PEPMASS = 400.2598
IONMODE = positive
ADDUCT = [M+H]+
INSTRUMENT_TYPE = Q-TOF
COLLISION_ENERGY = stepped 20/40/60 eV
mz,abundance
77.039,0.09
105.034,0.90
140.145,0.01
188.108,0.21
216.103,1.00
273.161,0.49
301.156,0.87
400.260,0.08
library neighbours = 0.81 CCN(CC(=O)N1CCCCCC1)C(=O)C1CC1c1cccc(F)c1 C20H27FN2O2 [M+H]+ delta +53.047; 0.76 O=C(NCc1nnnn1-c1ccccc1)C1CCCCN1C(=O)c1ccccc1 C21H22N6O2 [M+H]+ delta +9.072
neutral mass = 399.2522
formula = C23H33N3O3
fragments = 301.156 C17H21N2O3+, 273.161 C16H21N2O2+, 216.103 C13H14NO2+, 188.108 C12H14NO+, 105.034 C7H5O+, 77.039 C6H5+
rdbe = 9
smiles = CC(C)(NC(=O)C1CCCN(C(=O)c2ccccc2)C1)C(=O)NCC1CCCC1
